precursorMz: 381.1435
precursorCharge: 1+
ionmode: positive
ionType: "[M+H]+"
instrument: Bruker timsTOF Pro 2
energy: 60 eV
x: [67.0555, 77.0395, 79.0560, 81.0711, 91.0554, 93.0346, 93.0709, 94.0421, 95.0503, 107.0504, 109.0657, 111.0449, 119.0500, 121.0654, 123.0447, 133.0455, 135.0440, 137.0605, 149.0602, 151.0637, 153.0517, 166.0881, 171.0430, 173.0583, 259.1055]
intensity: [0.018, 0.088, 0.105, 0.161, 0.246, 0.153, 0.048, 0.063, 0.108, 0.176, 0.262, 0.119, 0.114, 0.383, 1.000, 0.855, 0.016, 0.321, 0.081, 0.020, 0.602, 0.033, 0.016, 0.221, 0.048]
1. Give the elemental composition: C19H19F3N2O3
2. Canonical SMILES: O=C(NCCc1ccc(C(F)(F)F)cc1)N1CCOc2cc(O)ccc2C1
